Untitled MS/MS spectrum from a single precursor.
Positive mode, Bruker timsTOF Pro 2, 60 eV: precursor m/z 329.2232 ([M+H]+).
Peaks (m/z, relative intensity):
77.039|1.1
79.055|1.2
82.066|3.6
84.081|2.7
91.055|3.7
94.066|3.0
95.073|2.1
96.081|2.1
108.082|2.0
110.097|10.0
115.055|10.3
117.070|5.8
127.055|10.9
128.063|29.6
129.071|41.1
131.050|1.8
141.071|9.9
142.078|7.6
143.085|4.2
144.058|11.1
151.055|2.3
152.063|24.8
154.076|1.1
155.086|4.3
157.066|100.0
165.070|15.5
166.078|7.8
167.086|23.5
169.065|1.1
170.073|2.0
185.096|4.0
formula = C20H28N2O2
smiles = CN1CCC(O)(CNC(=O)C2CC23CCCc2ccccc23)CC1
